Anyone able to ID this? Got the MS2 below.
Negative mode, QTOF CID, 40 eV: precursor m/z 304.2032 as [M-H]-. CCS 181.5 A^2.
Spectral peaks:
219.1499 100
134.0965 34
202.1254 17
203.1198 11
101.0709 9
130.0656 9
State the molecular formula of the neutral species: C17H27N3O2. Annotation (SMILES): CCCNC(=O)NC(C)(C)C(=O)NCCCc1ccccc1. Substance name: 2-methyl-N-(3-phenylpropyl)-2-[(propylcarbamoyl)amino]propanamide.
